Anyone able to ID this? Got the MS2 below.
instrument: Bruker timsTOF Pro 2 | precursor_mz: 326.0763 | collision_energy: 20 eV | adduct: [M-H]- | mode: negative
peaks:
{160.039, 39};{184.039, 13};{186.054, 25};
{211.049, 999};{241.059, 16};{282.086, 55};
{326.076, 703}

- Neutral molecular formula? C14H12F3N3O3
- Top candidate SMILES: CC(NC(=O)c1ccn(-c2cccc(C(F)(F)F)c2)n1)C(=O)O
- Molecule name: (2R)-2-({1-[3-(trifluoromethyl)phenyl]-1H-pyrazol-3-yl}formamido)propanoic acid
